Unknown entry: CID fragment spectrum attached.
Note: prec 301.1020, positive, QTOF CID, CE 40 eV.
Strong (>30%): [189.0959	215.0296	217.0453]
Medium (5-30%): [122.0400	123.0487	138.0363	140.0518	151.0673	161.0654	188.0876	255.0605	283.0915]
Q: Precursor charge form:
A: [M+H]+
Q: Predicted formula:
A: C13H17FN2O3S
Q: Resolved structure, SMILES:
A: CNS(=O)(=O)c1ccc(N2CC(O)C3(CC3)C2)c(F)c1
